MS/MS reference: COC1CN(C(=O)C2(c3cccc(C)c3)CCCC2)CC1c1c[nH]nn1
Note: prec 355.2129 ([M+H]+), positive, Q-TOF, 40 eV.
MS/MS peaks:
**Strong (> 30 %)** 105.070, 159.117
**Medium (5–30 %)** 67.054
**Weak (≤ 5 %)** 169.109, 80.050, 112.076
CCS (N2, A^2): 183.7
